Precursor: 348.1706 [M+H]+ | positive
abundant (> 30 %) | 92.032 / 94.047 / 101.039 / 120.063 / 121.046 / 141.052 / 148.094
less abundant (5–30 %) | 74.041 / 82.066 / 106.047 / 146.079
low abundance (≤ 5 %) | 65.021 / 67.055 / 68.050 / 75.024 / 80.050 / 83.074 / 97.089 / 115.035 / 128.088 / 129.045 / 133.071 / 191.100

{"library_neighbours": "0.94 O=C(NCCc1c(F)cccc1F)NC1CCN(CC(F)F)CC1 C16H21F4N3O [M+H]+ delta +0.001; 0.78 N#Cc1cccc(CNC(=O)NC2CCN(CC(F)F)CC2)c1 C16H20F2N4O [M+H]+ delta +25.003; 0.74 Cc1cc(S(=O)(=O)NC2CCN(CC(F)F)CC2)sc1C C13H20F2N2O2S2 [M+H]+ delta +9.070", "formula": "C16H21F4N3O", "fragments": "148.094 C7H12F2N+, 120.063 C5H8F2N+, 94.047 C3H6F2N+", "smiles": "O=C(NCCc1ccc(F)cc1F)NC1CCN(CC(F)F)CC1", "instrument": "Bruker timsTOF Pro 2", "collision_energy": "60 eV", "ccs": "173.0"}
